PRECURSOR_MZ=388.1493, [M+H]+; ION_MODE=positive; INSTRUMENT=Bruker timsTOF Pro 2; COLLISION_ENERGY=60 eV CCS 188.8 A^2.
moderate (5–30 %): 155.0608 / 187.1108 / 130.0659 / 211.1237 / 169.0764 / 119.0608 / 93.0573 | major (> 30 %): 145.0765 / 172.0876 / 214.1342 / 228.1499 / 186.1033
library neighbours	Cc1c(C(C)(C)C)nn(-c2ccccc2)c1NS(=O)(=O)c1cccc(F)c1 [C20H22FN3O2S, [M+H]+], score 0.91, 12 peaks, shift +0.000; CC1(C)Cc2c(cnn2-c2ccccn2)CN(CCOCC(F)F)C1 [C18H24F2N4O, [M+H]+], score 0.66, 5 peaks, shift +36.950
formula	C20H22FN3O2S
fragments	228.1499 C14H18N3+; 214.1342 C13H16N3+; 155.0608 C10H7N2+
smiles	Cc1c(C(C)(C)C)nn(-c2ccccc2)c1NS(=O)(=O)c1ccc(F)cc1
